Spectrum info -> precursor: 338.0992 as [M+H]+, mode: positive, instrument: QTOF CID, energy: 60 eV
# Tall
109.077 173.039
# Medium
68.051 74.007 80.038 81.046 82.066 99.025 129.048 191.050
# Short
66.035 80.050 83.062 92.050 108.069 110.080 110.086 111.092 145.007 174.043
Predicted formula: C12H17F2N3O4S. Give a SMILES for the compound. CCn1cc(S(=O)(=O)N2CCC(F)(F)C(C(=O)O)C2)nc1C.
